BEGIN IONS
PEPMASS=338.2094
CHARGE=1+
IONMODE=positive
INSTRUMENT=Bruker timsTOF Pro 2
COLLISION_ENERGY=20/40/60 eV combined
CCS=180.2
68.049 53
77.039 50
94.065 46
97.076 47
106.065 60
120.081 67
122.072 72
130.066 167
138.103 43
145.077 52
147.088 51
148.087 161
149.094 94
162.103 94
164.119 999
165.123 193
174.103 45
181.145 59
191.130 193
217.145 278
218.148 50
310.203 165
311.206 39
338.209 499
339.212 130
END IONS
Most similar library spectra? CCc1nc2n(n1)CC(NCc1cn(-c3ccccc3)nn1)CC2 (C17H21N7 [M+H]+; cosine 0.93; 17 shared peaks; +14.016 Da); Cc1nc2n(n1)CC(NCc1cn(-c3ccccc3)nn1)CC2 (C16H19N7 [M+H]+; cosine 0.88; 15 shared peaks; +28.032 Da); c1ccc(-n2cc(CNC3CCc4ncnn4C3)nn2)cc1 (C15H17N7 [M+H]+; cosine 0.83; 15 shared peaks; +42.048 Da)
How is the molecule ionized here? [M+H]+
Suggest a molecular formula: C18H23N7
Fragment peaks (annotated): 217.145 C12H17N4+, 191.130 C10H15N4+, 164.119 C9H14N3+, 149.094 C8H11N3+, 148.087 C8H10N3+
Class-specific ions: 77.039 = phenyl
What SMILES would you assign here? C1CC(NCc2cn(-c3ccccc3)nn2)Cn2nc(C(C)C)nc21
